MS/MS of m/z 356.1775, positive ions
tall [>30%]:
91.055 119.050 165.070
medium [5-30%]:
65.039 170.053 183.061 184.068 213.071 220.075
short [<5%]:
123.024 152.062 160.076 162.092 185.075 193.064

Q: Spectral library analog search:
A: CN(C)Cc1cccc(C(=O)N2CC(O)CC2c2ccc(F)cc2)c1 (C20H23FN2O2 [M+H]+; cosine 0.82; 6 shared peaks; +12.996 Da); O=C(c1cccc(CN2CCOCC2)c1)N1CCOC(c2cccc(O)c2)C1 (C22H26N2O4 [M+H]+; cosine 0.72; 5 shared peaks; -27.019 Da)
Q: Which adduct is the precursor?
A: [M+H]+
Q: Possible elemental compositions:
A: C14H28Cl2FN5 (-1.0 ppm), C14H30ClN3O3S (+1.6 ppm), C20H22FN3O2 (+1.7 ppm); 49 CHNOPSFCl formulas within 10 ppm
Q: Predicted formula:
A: C20H22FN3O2
Q: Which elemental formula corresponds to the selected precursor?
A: C20H23FN3O2+
Q: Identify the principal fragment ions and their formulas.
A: 220.075 C15H10NO+; 165.070 C10H10FO+; 119.050 C8H7O+; 91.055 C7H7+
Q: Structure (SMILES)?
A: CN(C)Cc1cccc(C(=O)N2CCNC(=O)C2c2ccccc2F)c1
Q: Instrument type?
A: Bruker timsTOF Pro 2
Q: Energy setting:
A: 60 eV
Q: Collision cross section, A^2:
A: 178.7
